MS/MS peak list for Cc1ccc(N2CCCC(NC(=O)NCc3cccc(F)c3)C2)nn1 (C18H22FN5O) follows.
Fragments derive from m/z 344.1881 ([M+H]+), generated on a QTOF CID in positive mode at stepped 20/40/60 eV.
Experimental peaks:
strong (>30%): 219.125
medium (5-30%): 122.072 148.087 176.119 193.145
weak (<5%): 95.061 109.045 134.072 344.188
